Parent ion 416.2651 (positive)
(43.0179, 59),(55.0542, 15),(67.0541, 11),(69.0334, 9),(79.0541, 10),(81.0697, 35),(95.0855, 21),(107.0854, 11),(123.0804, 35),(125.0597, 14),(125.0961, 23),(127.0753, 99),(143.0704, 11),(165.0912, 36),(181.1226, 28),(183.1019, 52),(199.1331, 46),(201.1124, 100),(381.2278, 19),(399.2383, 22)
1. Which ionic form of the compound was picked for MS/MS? [M+NH4]+
2. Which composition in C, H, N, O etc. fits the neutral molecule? C21H34O7
3. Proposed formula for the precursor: C21H38NO7+
4. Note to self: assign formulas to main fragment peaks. 201.1124 C10H17O4+; 199.1331 C11H19O3+; 183.1019 C10H15O3+; 127.0753 C7H11O2+; 43.0179 C2H3O+
5. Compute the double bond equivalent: 5
6. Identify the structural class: Dicarboxylic acids and derivatives
7. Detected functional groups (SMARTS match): carboxylic acid; ester; ketone
8. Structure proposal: C1CC(CC(CC)OC(=O)C(C)C2CCC(CC(C)=O)O2)OC1C(C)C(=O)O
9. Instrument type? Orbitrap ID-X, MSn scans merged into one pseudo-MS2
10. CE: stepped or merged NCE 15/20/40/60
